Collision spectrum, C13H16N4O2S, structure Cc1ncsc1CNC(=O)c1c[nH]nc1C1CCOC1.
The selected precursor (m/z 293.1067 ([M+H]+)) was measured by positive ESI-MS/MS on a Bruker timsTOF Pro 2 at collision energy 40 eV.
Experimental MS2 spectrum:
+++ [30-100%] at m/z 112.0219 119.0608.
++ [5-30%] at m/z 85.0111 92.0495 100.0219 109.0767 137.0713 147.0560.
CCS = 167.7
